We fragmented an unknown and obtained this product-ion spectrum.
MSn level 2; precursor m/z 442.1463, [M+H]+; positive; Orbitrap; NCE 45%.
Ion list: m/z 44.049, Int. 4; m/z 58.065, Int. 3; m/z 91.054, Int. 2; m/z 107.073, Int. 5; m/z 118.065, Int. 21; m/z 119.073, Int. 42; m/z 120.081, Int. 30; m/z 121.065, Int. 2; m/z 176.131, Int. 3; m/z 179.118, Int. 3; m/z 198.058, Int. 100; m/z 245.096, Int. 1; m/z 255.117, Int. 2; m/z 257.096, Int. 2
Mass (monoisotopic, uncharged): 441.1392
MS2 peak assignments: 198.058 C9H12NO2S+, 176.131 C11H16N2+, 120.081 C8H10N+, 119.073 C8H9N+, 118.065 C8H8N+, 107.073 C7H9N+, 58.065 C3H8N+, 44.049 C2H6N+
Neutral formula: C19H27N3O5S2
Compute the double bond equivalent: 8
What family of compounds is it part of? Benzenoids > Benzene and substituted derivatives > Sulfanilides
Output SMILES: CN(CCOc1ccc(NS(C)(=O)=O)cc1)CCc1ccc(NS(C)(=O)=O)cc1
Assigned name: Dofetilide
